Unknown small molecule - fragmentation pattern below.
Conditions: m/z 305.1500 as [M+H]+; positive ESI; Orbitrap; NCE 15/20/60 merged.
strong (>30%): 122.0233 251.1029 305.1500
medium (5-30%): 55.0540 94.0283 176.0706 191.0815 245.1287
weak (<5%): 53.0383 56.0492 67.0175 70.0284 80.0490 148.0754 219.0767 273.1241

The [M+H]+ assignment implies a neutral mass of 305.1500 - 1.0073 = 304.1427 Da.
How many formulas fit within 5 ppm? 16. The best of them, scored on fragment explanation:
C16H26ClFS -0.2 ppm, 36%
C16H20N2O4 +1.4 ppm, 59%
C14H22F2N2OS +2.1 ppm, 38%
C11H21ClN6O2 +4.2 ppm, 48%
best_formula=C16H20N2O4 ppm_error=+1.4 rdbe=8
Consistent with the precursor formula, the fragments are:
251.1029 C12H15N2O4+, loss of C4H6
245.1287 C14H17N2O2+, loss of C2H4O2
219.0767 C11H11N2O3+, loss of C5H10O
191.0815 C10H11N2O2+, loss of C6H10O2
176.0706 C10H10NO2+, loss of C6H11NO2
122.0233 C6H4NO2+, loss of C10H17NO2
94.0283 C5H4NO+, loss of C11H17NO3
56.0492 C3H6N+, loss of C13H15NO4
55.0540 C4H7+, loss of C12H14N2O4
The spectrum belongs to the C16H20N2O4 compound COC(=O)C1CCCN1C(=O)c1ccnc(OCC2CC2)c1.
Isomers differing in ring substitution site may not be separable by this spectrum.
